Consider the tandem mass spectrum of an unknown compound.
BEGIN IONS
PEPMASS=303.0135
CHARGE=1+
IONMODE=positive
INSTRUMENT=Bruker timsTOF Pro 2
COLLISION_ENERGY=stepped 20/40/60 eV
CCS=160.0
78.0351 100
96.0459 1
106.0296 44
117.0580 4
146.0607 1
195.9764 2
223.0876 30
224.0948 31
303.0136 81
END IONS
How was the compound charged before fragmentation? [M+H]+
Ion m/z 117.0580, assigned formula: C8H7N+
Proposed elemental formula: C14H11BrN2O
From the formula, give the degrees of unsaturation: 10
Structure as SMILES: O=C(c1ccccn1)N1CCc2ccc(Br)cc21
Compound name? 6-bromo-1-(pyridine-2-carbonyl)-2,3-dihydro-1H-indole
